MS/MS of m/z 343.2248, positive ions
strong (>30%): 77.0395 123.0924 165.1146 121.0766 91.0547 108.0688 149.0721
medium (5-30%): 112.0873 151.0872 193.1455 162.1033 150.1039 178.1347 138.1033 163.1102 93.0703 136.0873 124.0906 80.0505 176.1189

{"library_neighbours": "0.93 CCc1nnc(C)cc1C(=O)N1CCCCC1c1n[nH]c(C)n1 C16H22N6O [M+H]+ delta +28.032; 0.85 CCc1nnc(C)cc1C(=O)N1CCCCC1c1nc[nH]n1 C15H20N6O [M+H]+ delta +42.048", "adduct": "[M+H]+", "candidate_formulas": "C20H29F3O (+1.4 ppm), C18H26N6O (+2.1 ppm), C12H31ClN6O3 (+8.5 ppm); 26 CHNOPSFCl formulas within 10 ppm", "formula": "C18H26N6O", "name": "3-ethyl-6-methyl-4-{2-[5-(propan-2-yl)-1H-1,2,4-triazol-3-yl]piperidine-1-carbonyl}pyridazine", "smiles": "c1(CC)nnc(C)cc1C(=O)N1CCCCC1c1n[nH]c(C(C)C)n1", "instrument": "Bruker timsTOF Pro 2", "collision_energy": "60 eV", "ccs": "185.3"}
